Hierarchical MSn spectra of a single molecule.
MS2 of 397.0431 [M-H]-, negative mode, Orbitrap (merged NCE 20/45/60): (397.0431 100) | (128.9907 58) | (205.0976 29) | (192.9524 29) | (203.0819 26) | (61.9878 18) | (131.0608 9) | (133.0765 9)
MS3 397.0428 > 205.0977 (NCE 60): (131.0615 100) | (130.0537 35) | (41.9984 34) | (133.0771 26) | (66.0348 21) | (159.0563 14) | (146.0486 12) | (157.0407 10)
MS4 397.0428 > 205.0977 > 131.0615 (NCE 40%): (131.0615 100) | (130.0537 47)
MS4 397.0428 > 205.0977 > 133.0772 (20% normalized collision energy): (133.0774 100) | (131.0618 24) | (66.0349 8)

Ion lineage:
C17H15ClFN2O4S- -(C6H2ClFO2S)-> C11H13N2O2- -(C3H6O2)-> C8H7N2-
C17H15ClFN2O4S- -(C6H2ClFO2S)-> C11H13N2O2- -(C3H4O2)-> C8H9N2-
Formula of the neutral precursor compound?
C17H16ClFN2O4S
Deduced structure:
COCC(=O)N1CCc2c(NS(=O)(=O)c3cc(F)ccc3Cl)cccc21
